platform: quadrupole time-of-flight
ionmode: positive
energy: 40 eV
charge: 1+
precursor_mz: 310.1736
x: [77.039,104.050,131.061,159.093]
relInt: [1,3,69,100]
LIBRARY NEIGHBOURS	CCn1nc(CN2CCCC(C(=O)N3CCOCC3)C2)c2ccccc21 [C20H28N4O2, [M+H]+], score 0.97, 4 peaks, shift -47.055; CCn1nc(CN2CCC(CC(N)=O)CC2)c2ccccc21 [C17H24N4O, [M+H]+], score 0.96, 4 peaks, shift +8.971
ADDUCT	[M+H]+
FORMULA	C16H21F2N3O
FRAGMENTS	104.050 C4H7FNO+
SMILES	CCn1nc(CN2CCC(O)(C(F)F)CC2)c2ccccc21
NAME	4-(difluoromethyl)-1-[(1-ethyl-1H-indazol-3-yl)methyl]piperidin-4-ol
